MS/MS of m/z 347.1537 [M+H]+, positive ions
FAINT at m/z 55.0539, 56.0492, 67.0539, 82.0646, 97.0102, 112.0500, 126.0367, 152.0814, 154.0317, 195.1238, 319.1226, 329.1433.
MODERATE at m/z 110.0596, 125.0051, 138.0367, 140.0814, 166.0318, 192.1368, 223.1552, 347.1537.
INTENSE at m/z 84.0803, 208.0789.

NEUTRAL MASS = 346.1463
FORMULA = C17H22N4O2S
DIAGNOSTIC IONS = 84.0803 = tetrahydropyridinium (piperidine type)
SMILES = CCOc1nccnc1NC1CCN(C(=O)Cc2cccs2)CC1
NAME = 1-{4-[(3-ETHOXYPYRAZIN-2-YL)AMINO]PIPERIDIN-1-YL}-2-(THIOPHEN-2-YL)ETHAN-1-ONE
INSTRUMENT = Orbitrap ID-X
COLLISION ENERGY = NCE 30%
